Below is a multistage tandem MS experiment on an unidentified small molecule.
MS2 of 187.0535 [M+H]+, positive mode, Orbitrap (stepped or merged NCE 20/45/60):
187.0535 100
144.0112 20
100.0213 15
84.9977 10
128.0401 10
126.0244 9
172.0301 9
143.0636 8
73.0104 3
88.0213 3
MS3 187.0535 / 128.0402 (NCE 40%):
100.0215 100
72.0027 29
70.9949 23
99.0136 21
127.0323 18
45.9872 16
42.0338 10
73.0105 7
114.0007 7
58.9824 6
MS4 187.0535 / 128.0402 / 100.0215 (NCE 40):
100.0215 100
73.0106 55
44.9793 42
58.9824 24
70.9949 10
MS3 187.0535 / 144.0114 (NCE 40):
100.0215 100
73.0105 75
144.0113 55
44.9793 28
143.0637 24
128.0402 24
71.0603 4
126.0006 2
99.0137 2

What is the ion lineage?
C7H11N2O2S+, minus C2H3O2 gives C5H8N2S+, minus CH2N gives C4H6NS+
C7H11N2O2S+, minus C2H5N gives C5H6NO2S+
FORMULA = C7H10N2O2S
SMILES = Cc1nc(N(C)C)sc1C(=O)O
